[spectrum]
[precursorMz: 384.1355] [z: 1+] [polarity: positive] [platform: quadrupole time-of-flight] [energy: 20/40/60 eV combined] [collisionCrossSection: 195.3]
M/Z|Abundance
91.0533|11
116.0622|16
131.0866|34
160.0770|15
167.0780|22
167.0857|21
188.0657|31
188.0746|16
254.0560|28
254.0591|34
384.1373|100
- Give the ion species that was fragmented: [M+Na]+
- Mass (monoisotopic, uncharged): 361.1460
- Which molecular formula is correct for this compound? C18H23N3O3S
- Any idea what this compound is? N-(5-methyl-2,3-dihydro-1H-inden-1-yl)-1-(oxan-4-yl)-1H-pyrazole-4-sulfonamide
- Translate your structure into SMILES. Cc1ccc2c(c1)CCC2NS(=O)(=O)c1cnn(C2CCOCC2)c1
